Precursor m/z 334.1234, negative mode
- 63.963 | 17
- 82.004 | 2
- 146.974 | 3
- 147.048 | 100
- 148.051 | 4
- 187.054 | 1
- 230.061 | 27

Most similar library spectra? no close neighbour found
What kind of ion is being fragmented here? [M-H]-
Assigned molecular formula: C16H21N3O3S
Deduced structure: O=S(=O)(CC1CCCC1)c1nnc(O)n1CCc1ccccc1
Instrument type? Bruker timsTOF Pro 2
CE: 40 eV
CCS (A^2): 182.7
